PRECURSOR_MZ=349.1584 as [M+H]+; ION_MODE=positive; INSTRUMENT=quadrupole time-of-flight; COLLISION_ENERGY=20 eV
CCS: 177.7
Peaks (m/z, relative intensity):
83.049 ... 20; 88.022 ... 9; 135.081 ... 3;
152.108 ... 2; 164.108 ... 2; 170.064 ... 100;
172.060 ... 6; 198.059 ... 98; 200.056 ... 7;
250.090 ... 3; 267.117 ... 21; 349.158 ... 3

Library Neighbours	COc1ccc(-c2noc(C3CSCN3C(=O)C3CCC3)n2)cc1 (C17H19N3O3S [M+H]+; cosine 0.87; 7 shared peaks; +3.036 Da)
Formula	C18H24N2O3S
Fragments	267.117 C13H19N2O2S+; 250.090 C13H16NO2S+; 198.059 C9H12NO2S+; 170.064 C8H12NOS+; 88.022 C3H6NS+; 83.049 C5H7O+
Groups	amide; methoxy; thioether; benzene ring
Name	3-cyclobutanecarbonyl-N-[2-(4-methoxyphenyl)ethyl]-1,3-thiazolidine-4-carboxamide
Smiles	COc1ccc(CCNC(=O)C2CSCN2C(=O)C2CCC2)cc1
